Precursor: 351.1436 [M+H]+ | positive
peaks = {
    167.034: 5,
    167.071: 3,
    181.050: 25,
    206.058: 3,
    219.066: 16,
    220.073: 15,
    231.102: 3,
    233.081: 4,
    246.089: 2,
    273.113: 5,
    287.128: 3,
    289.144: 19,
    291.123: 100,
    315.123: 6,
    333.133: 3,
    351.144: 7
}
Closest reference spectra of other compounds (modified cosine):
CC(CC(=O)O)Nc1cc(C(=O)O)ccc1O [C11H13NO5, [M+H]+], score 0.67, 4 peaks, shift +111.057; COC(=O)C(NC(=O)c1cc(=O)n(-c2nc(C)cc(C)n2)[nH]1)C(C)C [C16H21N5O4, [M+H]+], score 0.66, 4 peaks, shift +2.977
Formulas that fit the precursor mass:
C12H15FN10O2 (-0.1 ppm), C18H22O7 (-0.7 ppm), C11H25ClF2N4O2S (+2.4 ppm), C11H19F5N4O3 (-4.0 ppm); 39 CHNOPSFCl formulas within 5 ppm
State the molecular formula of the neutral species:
C18H22O7
Double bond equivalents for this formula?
8
Structure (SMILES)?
C(c1cc(=O)c2c(OC)cc(OC)cc2o1)C(O)CCCCC(=O)O
Which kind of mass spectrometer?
Orbitrap ID-X
Which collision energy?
NCE 45%
